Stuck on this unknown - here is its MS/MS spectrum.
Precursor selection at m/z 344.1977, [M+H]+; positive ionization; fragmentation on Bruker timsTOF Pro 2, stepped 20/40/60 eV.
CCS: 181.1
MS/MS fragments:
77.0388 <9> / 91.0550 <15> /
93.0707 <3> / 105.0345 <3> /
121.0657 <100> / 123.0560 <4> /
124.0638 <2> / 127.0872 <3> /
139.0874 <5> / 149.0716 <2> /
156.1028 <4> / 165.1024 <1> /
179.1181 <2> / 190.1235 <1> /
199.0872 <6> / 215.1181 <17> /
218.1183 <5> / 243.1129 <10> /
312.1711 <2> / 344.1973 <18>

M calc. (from [M+H]+): 344.1977 - 1.0073 = 343.1904 Da
Note: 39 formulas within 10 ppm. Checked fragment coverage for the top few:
C19H25N3O3 +2.4 ppm, 100%
C13H26N7O2P +5.4 ppm, 97%
C12H22FN9O2 +6.9 ppm, 97%
Of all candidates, C19H25N3O3 explains the product ions best (+2.4 ppm, RDBE 9).
Major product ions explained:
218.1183 C13H16NO2+, loss of C6H10N2O
139.0874 C7H11N2O+, loss of C12H15NO2
127.0872 C6H11N2O+, loss of C13H15NO2
123.0560 C6H7N2O+, loss of C13H19NO2
121.0657 C8H9O+, loss of C11H17N3O2
105.0345 C7H5O+, loss of C12H21N3O2
91.0550 C7H7+, loss of C12H19N3O3; benzyl/tropylium
77.0388 C6H5+, loss of C13H21N3O3; phenyl
Substructure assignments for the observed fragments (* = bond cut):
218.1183 *C1CCCN1C(=O)C(OC)c1ccccc1
139.0874 *C(*)c1c(C)nn(C)c1OC
127.0872 *c1c(C)nn(C)c1OC
123.0560 *c1c(C)nn(C)c1OC
The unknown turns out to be 2-methoxy-1-[2-(5-methoxy-1,3-dimethyl-1H-pyrazol-4-yl)pyrrolidin-1-yl]-2-phenylethan-1-one; its formula is C19H25N3O3 and its SMILES is COc1c(C2CCCN2C(=O)C(OC)c2ccccc2)c(C)nn1C.
